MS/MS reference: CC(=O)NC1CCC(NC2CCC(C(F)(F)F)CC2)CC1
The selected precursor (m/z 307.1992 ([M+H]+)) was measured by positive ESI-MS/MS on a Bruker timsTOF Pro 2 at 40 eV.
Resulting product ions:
<mz_array>79.054 81.070 98.097 111.061 131.067 140.108</mz_array>
<intensity_array>162 999 561 69 51 623</intensity_array>
<annotation>"C6H7+" "C6H9+" "C6H12N+" "" "C7H9F2+" "C8H14NO+"</annotation>
